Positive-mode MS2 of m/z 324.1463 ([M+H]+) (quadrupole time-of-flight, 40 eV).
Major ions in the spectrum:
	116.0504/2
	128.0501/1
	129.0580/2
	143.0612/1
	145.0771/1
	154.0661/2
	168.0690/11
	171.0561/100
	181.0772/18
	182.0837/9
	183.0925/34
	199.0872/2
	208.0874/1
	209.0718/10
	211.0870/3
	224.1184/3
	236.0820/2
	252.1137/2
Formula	C17H17N5O2
Smiles	Cc1c(C(=O)NC2CCC2O)nnn1-c1cccc2ncccc12
Name	rac-N-[(1R,2R)-2-hydroxycyclobutyl]-5-methyl-1-(quinolin-5-yl)-1H-1,2,3-triazole-4-carboxamide
